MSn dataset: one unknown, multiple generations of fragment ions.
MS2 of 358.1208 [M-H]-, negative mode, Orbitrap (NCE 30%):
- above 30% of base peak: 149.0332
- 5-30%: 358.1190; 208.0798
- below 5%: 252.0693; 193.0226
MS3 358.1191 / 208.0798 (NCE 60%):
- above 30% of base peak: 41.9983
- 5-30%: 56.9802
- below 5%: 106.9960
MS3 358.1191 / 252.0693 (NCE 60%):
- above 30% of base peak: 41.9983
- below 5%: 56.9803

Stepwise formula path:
C16H19F3N3OS-, minus C5H5F3N2 gives C11H14NOS-
{"formula": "C16H20F3N3OS", "smiles": "CC(C)CC(C)c1sccc1NC(=O)c1cn(C)nc1C(F)(F)F", "name": "Penthiopyrad"}
